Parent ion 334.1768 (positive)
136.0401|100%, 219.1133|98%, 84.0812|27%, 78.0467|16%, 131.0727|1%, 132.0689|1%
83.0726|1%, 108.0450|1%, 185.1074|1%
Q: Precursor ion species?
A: [M+H]+
Q: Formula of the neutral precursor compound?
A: C17H23N3O4
Q: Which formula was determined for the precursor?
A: C17H24N3O4+
Q: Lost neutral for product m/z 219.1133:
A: C5H9NO2
Q: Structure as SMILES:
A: O=C(C1CCCCN1Cc1ccccc1[N+](=O)[O-])N1CCOCC1
Q: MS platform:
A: Bruker timsTOF Pro 2
Q: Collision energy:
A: 40 eV
Q: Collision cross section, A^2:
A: 172.3
